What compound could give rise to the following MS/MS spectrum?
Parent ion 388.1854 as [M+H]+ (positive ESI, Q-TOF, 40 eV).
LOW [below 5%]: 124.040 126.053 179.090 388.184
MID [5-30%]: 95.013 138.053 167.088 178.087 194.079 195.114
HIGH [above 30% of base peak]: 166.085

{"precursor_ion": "C18H25F3N3O3+", "formula": "C18H24F3N3O3", "rdbe": "7", "smiles": "C1CCC(C(=O)NC2CCN(C(=O)c3ccco3)CC2)CN1CC(F)(F)F"}
